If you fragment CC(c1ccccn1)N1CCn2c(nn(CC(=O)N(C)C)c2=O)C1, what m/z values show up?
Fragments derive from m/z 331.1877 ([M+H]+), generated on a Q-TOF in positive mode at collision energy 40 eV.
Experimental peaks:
# mass/charge,I(rel)
78.035,8
87.069,16
99.056,20
106.066,77
120.081,13
139.062,69
151.062,13
152.070,30
153.078,100
224.115,8
CCS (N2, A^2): 172.4
